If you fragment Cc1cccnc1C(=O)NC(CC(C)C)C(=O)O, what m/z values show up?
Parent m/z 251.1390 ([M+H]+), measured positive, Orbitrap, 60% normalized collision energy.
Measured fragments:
+++ (30-100%) at m/z 110.060 [C6H8NO+].
++ (5-30%) at m/z 65.038 [C5H5+], 92.049 [C6H6N+].
+ (0-5%) at m/z 138.055 [C7H8NO2+].
